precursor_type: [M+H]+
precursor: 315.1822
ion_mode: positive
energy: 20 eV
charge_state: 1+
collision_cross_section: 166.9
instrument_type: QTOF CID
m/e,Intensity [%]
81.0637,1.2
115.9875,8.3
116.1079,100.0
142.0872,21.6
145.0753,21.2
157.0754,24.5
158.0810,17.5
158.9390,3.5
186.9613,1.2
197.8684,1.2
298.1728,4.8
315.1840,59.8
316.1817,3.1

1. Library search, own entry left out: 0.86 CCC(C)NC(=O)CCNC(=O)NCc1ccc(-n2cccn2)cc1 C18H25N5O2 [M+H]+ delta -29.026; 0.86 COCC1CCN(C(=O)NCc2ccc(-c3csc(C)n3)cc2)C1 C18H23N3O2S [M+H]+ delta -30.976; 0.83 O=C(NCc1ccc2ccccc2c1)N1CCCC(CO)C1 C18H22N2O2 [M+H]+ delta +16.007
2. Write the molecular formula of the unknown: C17H22N4O2
3. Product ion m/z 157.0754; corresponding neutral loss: C7H14N2O2
4. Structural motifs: alcohol, urea, benzene ring, piperidine, pyrazole
5. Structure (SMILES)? c1cc(-n2cccn2)ccc1CNC(=O)N1CCCC(CO)C1
6. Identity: 3-(hydroxymethyl)-N-{[4-(1H-pyrazol-1-yl)phenyl]methyl}piperidine-1-carboxamide
